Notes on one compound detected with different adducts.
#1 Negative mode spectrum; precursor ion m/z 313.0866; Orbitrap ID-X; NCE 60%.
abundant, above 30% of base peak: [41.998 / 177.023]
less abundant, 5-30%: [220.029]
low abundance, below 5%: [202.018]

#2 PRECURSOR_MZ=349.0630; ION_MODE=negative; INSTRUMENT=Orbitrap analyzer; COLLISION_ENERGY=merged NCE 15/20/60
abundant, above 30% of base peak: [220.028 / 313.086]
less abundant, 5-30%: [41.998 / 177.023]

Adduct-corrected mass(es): 314.0939 from 313.0866 as [M-H]-; 314.0936 from 349.0630 as [M+Cl]-.
FORMULA	C16H15ClN4O
FRAGMENTS	from the [M+Cl]- precursor, 313.086 C16H14ClN4O-, 220.028 C10H7ClN3O-, 177.023 C9H6ClN2-, 41.998 CNO-
SMILES	CC(NC(=O)c1cn[nH]c1-c1cccc(Cl)c1)c1ccc[nH]1
